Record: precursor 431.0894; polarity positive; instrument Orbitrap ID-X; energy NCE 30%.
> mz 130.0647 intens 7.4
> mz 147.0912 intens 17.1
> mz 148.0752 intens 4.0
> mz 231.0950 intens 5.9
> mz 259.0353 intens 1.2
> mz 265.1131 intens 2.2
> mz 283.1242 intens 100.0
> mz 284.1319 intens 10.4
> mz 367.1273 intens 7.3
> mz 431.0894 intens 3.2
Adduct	[M+H]+
Formula	C21H19FN2O3S2
Fragments	284.1319 C17H17FN2O+; 283.1242 C17H16FN2O+; 148.0752 C9H10NO+; 147.0912 C9H11N2+; 130.0647 C9H8N+
Smiles	O=C(Cc1ccc(F)cc1)Nc1ccc2c(c1)N(S(=O)(=O)c1cccs1)CCC2
